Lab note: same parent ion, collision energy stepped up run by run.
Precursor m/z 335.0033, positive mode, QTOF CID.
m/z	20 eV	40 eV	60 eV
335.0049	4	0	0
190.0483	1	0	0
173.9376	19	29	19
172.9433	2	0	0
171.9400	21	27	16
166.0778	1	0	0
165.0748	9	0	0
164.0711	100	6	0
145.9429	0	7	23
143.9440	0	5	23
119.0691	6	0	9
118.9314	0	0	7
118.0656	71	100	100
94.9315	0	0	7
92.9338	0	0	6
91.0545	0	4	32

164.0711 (C9H10NO2+) is most intense at low collision energy but is overtaken by 118.0656 (C8H8N+) at high collision energy.
Ion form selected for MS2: [M+H]+. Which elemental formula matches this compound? C14H11BrN2O3. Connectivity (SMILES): c1cccc2c1N(C(=O)c1cc(Br)c[nH]1)CC2C(=O)O. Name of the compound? 1-(4-bromo-1H-pyrrole-2-carbonyl)-2,3-dihydro-1H-indole-3-carboxylic acid.
